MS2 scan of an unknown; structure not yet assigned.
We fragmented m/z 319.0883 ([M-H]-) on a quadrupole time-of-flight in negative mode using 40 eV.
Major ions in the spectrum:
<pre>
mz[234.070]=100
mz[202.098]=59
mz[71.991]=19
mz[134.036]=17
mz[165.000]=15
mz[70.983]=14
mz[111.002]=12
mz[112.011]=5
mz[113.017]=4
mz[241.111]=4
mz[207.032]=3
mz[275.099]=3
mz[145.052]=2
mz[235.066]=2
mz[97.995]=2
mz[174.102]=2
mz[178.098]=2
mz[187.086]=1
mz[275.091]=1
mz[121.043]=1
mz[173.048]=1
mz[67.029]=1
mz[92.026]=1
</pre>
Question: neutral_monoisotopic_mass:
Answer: 320.0943
Question: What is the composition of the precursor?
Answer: C14H15N4O3S-
Question: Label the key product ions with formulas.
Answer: 134.036 C6H4N3O-; 113.017 C4H5N2S-; 112.011 C4H4N2S-; 111.002 C4H3N2S-
Question: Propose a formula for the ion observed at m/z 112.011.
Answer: C4H4N2S-
Question: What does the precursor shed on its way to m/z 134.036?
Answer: C8H11NO2S
Question: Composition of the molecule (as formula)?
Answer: C14H16N4O3S
Question: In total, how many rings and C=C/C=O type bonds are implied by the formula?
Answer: 9
Question: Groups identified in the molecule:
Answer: carboxylic acid, amide, pyrazole, thiazole
Question: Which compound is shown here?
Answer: 2-{[(1-cyclopentyl-1H-pyrazol-5-yl)formamido]methyl}-1,3-thiazole-4-carboxylic acid
Question: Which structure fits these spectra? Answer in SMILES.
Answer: O=C(O)c1csc(CNC(=O)c2ccnn2C2CCCC2)n1
